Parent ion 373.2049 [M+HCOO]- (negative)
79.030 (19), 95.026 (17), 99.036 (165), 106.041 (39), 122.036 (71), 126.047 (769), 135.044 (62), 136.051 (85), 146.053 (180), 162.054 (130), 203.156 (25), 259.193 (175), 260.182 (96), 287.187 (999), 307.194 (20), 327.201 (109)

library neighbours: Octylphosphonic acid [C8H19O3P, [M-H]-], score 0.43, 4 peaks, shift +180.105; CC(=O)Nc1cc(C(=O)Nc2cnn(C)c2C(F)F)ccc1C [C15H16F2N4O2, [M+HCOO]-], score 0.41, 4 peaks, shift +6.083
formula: C16H26F2N4O
fragments: 327.201 C16H25F2N4O-; 287.187 C16H23N4O-; 259.193 C15H23N4-; 146.053 C5H6F2N3-; 136.051 C6H6N3O-; 126.047 C5H5FN3-; 122.036 C5H4N3O-; 99.036 C4H4FN2-
rdbe: 5
smiles: CC1CCC(C)(CNC(=O)Nc2cnn(C)c2C(F)F)C1(C)C
name: 1-[5-(difluoromethyl)-1-methyl-1H-pyrazol-4-yl]-3-{[(1R,3S)-1,2,2,3-tetramethylcyclopentyl]methyl}urea
instrument: Bruker timsTOF Pro 2
collision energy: 40 eV
ccs: 190.5
